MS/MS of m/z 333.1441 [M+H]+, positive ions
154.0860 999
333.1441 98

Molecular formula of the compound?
C17H20N2O5
Major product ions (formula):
154.0860 C8H12NO2+
Identify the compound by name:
1,3-bis(2,4-dimethoxyphenyl)urea
Annotated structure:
COc1ccc(NC(=O)Nc2ccc(OC)cc2OC)c(OC)c1
Instrument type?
Orbitrap ID-X
CE:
NCE 15
